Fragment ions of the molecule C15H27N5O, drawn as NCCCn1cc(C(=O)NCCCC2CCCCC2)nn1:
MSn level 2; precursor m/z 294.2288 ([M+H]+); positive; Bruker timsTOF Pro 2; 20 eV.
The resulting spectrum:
+++ [over 30%]: 125.0716 266.2236 | ++ [5 to 30%]: 142.1598 [C9H20N+] 294.2301 [C15H28N5O+] 124.0879 277.2033 [C15H25N4O+] 97.0767 | + [up to 5%]: 180.1391 223.1814 99.0924 83.0862 [C6H11+] 154.1600
Ion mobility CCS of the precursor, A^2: 194.7
